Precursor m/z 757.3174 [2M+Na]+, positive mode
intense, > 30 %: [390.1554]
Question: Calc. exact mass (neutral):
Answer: 367.1644
Question: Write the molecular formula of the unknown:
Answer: C19H21N5O3
Question: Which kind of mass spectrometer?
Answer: Bruker timsTOF Pro 2
Question: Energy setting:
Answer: 20 eV
Question: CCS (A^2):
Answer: 261.2
